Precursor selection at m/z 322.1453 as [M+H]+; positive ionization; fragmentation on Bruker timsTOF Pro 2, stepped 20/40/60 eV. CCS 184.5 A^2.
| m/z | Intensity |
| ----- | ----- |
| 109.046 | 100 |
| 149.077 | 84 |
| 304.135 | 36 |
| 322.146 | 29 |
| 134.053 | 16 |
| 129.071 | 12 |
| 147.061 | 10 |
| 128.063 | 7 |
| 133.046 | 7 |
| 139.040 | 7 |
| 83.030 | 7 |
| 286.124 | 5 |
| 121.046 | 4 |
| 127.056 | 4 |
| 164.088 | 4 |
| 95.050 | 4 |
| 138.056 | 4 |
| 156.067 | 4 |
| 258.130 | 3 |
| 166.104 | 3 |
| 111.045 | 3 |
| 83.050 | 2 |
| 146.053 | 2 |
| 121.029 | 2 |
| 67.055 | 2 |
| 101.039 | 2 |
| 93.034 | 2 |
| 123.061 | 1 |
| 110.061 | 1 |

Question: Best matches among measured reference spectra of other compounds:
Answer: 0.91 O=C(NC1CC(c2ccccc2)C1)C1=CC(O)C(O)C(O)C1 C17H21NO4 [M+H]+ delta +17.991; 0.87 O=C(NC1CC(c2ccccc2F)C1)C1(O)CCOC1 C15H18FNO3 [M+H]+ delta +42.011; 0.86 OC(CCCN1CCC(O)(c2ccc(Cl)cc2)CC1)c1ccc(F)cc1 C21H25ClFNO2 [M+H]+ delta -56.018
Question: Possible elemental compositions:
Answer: C17H20FNO4 (+1.2 ppm), C15H22F3NOS (+1.9 ppm), C13H25ClN3O2P (+2.3 ppm), C13H19N7OS (+2.6 ppm), C12H24ClN5OS (-3.1 ppm); 36 CHNOPSFCl formulas within 10 ppm
Question: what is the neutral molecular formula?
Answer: C17H20FNO4
Question: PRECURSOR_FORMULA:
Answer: C17H21FNO4+
Question: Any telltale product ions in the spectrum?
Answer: 109.046 = fluorobenzyl
Question: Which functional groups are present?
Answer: amide, alcohol, benzene ring, aryl fluoride
Question: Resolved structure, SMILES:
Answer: O=C(NC1CC(c2ccccc2F)C1)C1=CC(O)C(O)C(O)C1
